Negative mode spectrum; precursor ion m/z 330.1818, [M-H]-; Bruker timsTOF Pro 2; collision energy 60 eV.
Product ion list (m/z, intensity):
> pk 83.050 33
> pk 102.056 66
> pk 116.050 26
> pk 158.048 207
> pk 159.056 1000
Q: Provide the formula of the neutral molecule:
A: C18H25N3O3
Q: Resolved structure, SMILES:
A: CCC(OC1CCCC1)C(=O)NC(C)c1ccc2[nH]c(=O)[nH]c2c1
